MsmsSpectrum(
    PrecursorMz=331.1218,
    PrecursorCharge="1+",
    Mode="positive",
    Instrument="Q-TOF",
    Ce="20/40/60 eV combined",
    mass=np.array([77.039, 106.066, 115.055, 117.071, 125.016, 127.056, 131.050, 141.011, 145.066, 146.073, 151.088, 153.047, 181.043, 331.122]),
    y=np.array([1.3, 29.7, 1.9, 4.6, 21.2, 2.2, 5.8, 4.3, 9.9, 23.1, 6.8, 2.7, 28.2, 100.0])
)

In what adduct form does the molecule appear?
[M+H]+
Proposed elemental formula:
C18H19ClN2O2
Annotated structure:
c1cnccc1CCC(=O)NC1CCCOc2cc(Cl)ccc21
What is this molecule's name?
N-(8-chloro-2,3,4,5-tetrahydro-1-benzoxepin-5-yl)-3-(pyridin-4-yl)propanamide
